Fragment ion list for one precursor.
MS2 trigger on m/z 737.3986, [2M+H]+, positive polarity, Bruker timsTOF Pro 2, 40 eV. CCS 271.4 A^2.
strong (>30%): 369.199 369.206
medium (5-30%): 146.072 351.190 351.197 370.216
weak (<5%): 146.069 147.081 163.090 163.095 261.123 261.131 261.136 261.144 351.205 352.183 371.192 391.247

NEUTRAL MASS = 368.1961
FRAGMENTS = 146.072 C8H8N3+
FORMULA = C19H24N6O2
RDBE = 11
GROUPS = amide, pyridine, pyrazole
SMILES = CCn1nc2c(c1C(=O)NCc1nnc3ccc(C)cn13)CC(C)OC2C
